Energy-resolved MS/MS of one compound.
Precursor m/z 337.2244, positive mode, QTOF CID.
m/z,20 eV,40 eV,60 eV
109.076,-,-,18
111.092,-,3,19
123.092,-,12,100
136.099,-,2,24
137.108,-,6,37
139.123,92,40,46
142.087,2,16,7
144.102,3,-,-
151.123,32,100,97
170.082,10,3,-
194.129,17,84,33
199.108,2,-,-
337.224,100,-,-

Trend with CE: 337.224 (C17H29N4O3+) dominant early, 123.092 (C7H11N2+) dominant late.
What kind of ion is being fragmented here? [M+H]+
Which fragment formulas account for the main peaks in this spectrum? 194.129 C10H16N3O+, 151.123 C9H15N2+, 142.087 C7H12NO2+, 139.123 C8H15N2+, 137.108 C8H13N2+, 123.092 C7H11N2+, 111.092 C6H11N2+, 109.076 C6H9N2+
Predicted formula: C17H28N4O3
In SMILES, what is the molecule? CCc1nn(C)c(CC)c1CNC(=O)N1CCCC(C(=O)OC)C1
